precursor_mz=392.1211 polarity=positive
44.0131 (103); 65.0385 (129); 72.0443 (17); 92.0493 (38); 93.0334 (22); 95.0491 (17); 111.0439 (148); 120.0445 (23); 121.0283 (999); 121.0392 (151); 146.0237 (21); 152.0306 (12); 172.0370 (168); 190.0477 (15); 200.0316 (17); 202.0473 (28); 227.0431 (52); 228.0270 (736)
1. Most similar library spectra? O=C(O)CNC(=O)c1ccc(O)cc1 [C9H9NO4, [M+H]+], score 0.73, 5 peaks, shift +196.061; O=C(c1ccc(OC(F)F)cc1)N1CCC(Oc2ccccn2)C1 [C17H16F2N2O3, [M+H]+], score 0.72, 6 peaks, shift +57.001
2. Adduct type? [M+H]+
3. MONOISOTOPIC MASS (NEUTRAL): 391.1144
4. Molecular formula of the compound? C19H16F3N3O3
5. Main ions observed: 228.0270 C10H5F3NO2+, 172.0370 C8H5F3N+, 44.0131 CH2NO+
6. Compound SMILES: CCNC(=O)c1ccc(NC(=O)c2cc3c(C(F)(F)F)cc(C)nc3o2)cc1
7. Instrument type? Orbitrap ID-X
8. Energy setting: NCE 60%
